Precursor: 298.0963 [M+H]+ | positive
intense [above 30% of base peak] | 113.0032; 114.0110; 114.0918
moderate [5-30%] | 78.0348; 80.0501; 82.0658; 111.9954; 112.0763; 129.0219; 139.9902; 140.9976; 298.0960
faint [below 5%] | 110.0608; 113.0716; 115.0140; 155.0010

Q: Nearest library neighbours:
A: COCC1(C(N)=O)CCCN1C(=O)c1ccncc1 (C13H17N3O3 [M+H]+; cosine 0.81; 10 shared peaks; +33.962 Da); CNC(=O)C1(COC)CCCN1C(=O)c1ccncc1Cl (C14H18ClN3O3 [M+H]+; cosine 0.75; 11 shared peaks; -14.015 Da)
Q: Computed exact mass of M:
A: 297.0880
Q: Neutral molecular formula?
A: C13H16ClN3O3
Q: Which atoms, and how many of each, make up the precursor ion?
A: C13H17ClN3O3+
Q: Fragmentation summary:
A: 139.9902 C6H3ClNO+, 114.0918 C6H12NO+, 114.0110 C5H5ClN+, 112.0763 C6H10NO+, 111.9954 C5H3ClN+, 82.0658 C5H8N+, 80.0501 C5H6N+, 78.0348 C5H4N+
Q: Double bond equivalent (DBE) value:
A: 7
Q: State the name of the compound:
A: 1-(3-chloropyridine-4-carbonyl)-2-(methoxymethyl)pyrrolidine-2-carboxamide
Q: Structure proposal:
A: COCC1(C(N)=O)CCCN1C(=O)c1ccncc1Cl
Q: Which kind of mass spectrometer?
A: Bruker timsTOF Pro 2
Q: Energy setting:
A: 40 eV
